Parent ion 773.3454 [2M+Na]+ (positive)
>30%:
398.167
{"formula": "C17H24F3N3O3", "rdbe": "6", "instrument": "Bruker timsTOF Pro 2", "collision_energy": "40 eV", "ccs": "267.3"}
